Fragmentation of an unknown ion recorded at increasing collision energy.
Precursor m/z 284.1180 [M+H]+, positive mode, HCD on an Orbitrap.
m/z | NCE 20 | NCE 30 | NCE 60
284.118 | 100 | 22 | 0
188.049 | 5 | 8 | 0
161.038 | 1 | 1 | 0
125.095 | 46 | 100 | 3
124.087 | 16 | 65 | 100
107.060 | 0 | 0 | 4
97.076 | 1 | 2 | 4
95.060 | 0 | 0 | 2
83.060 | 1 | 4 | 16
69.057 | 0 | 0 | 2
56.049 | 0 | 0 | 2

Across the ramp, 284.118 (C11H18N5O2S+) is the base peak at the low end and 124.087 (C6H10N3+) at the high end.
FORMULA: C11H17N5O2S
SMILES: CCn1cc(S(=O)(=O)Nc2c(C)c(C)nn2C)cn1
